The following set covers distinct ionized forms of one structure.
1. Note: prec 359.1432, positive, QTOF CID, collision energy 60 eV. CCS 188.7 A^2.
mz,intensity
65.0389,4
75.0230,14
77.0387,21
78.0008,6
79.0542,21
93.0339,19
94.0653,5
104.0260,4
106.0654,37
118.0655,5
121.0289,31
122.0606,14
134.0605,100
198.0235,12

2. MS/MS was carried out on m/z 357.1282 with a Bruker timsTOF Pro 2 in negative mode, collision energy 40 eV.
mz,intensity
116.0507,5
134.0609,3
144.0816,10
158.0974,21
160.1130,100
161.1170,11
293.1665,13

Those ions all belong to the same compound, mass 358.1359 from 359.1432 as [M+H]+; 358.1355 from 357.1282 as [M-H]-.
1. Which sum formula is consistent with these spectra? C19H22N2O3S
2. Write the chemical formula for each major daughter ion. from the [M+H]+ precursor, 134.0605 C8H8NO+; 106.0654 C7H8N+; 93.0339 C6H5O+; 79.0542 C6H7+; 77.0387 C6H5+
3. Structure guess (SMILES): CNS(=O)(=O)c1ccc(C(=O)N2CC(C(C)C)c3ccccc32)cc1
